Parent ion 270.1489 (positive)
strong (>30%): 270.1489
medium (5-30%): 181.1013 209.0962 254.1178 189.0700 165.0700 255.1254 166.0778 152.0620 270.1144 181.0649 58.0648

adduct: [M+H-H2O]+
neutral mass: 287.1521
candidate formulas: C17H21NO3 (+0.2 ppm), C10H21N7OS (-2.2 ppm), C12H22ClN5O (+3.1 ppm), C11H22N5O2P (+3.7 ppm), C14H22FNO4 (-3.8 ppm); 11 CHNOPSFCl formulas within 5 ppm
formula: C17H21NO3
fragments: 255.1254 C16H17NO2+, 254.1178 C16H16NO2+, 209.0962 C15H13O+, 181.1013 C14H13+, 181.0649 C13H9O+, 166.0778 C13H10+, 165.0700 C13H9+, 152.0620 C12H8+
smiles: N1(C)CCC23C=CC(O)CC2Oc2c(OC)ccc(c23)C1
name: galanthamine
reported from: Narcissus confusus, Lycoris sanguinea and others
instrument: Orbitrap ID-X, MSn scans merged into one pseudo-MS2
collision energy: merged NCE 20/40/45/60
